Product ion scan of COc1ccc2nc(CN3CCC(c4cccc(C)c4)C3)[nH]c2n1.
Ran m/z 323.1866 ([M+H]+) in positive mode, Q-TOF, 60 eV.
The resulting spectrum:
80.014 (29)
91.054 (14) [C7H7+]
93.045 (14)
105.070 (95) [C8H9+]
115.055 (13) [C9H7+]
117.070 (23) [C9H9+]
129.070 (17) [C10H9+]
130.078 (42) [C10H10+]
133.064 (18)
134.072 (83) [C7H8N3+]
145.102 (53) [C11H13+]
162.067 (100) [C8H8N3O+]
